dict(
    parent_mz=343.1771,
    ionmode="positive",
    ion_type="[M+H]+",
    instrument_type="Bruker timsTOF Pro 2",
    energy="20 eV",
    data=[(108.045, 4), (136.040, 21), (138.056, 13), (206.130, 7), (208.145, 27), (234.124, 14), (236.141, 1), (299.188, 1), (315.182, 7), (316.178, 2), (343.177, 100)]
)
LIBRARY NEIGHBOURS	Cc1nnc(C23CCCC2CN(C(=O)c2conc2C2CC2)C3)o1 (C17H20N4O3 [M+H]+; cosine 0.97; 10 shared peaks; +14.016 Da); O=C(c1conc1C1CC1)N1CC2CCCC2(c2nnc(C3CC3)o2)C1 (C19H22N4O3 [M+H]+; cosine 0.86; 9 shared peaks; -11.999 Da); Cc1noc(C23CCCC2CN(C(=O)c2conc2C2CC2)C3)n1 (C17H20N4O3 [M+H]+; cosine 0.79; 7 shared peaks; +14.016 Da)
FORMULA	C18H22N4O3
PRECURSOR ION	C18H23N4O3+
SMILES	CCc1nnc(C23CCCC2CN(C(=O)c2conc2C2CC2)C3)o1
